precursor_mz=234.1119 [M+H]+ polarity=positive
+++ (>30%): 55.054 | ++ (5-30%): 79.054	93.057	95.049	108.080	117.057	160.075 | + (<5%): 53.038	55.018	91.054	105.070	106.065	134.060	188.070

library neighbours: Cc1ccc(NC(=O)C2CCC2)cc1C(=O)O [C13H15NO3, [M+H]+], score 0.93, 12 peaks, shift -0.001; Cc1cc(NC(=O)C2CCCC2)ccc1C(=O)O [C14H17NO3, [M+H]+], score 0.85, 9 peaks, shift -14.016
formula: C13H15NO3
fragments: 160.075 C10H10NO+, 93.057 C6H7N+, 55.054 C4H7+
smiles: C1CCC1C(=O)Nc1cc(C(=O)O)ccc1C
name: 3-[(cyclobutylcarbonyl)amino]-4-methylbenzoic acid
instrument: Orbitrap ID-X
collision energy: 60% (normalized)
